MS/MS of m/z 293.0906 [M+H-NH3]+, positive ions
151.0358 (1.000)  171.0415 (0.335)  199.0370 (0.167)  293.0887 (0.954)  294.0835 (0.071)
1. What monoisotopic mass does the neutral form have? 309.1089
2. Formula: C15H14F3N3O
3. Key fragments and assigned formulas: 171.0415 C9H6F3+; 151.0358 C9H5F2+
4. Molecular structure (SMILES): NC1(c2noc(C=Cc3cccc(C(F)(F)F)c3)n2)CCC1
5. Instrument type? Bruker timsTOF Pro 2
6. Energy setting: 20/40/60 eV combined
